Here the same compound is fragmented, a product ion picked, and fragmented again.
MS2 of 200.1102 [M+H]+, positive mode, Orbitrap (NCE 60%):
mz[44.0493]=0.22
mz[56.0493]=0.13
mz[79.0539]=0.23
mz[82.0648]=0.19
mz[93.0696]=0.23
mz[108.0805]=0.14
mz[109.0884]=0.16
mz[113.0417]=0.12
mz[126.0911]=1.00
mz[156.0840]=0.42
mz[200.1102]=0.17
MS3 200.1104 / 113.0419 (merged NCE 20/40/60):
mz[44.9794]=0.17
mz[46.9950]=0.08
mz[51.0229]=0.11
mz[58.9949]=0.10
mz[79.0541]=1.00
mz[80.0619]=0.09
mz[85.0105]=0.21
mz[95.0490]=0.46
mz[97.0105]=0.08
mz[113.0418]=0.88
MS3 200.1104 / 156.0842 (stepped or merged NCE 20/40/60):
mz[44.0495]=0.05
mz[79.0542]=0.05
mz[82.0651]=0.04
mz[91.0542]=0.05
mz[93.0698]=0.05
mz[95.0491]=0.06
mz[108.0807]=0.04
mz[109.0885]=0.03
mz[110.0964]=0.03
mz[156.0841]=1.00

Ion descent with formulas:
C10H18NOS+, minus C4H9NO gives C6H9S+
C10H18NOS+, minus C2H4O gives C8H14NS+
{"formula": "C10H17NOS", "smiles": "CC1OC2(CS1)CN1CCC2CC1", "name": "Cevimeline"}
